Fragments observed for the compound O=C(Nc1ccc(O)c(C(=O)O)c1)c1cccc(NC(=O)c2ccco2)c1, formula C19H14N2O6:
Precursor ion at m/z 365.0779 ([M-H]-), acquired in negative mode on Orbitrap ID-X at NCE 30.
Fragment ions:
134.0246  5% <C7H4NO2-> | 253.0609  100% <C14H9N2O3-> | 321.0868  29% <C18H13N2O4-> | 365.0763  15% <C19H13N2O6->
